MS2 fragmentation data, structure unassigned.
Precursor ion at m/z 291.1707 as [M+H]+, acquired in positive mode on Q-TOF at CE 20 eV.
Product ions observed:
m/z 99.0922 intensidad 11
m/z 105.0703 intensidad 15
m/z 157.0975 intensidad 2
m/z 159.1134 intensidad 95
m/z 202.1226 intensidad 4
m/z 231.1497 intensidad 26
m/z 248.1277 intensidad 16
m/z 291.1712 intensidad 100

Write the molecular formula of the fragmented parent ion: C16H23N2O3+
Main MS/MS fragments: 248.1277 C14H18NO3+, 231.1497 C14H19N2O+, 159.1134 C7H15N2O2+
Looking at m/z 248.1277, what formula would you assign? C14H18NO3+
Q: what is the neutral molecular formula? C16H22N2O3
Proposed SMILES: Cc1ccccc1CC(=O)N1CCN(CCC(=O)O)CC1
